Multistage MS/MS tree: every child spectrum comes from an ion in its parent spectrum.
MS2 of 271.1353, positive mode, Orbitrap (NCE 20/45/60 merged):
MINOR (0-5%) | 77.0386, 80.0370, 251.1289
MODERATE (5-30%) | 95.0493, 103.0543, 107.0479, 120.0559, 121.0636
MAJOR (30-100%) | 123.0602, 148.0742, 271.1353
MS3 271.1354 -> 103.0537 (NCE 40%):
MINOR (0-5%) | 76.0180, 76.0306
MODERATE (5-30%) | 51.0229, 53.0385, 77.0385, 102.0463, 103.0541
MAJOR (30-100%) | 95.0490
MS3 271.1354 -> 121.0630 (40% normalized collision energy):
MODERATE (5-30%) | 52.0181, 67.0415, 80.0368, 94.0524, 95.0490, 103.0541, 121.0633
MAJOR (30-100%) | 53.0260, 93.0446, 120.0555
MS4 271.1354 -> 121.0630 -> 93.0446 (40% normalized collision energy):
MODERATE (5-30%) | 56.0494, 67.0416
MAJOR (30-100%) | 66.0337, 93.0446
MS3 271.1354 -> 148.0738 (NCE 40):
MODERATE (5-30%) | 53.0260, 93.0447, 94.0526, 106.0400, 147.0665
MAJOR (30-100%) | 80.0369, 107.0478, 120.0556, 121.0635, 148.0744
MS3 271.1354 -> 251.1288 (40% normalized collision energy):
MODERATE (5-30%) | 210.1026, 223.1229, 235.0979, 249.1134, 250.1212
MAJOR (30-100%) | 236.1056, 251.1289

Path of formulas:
C15H16FN4+ -(C7H9FN4)-> C8H7+
C15H16FN4+ -(C8H8F)-> C7H8N4+
C15H16FN4+ -(FH)-> C15H15N4+
adduct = [M+H]+
formula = C15H15FN4
smiles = Cc1ccc(F)c(CNc2cnc3n[nH]c(C)c3c2)c1
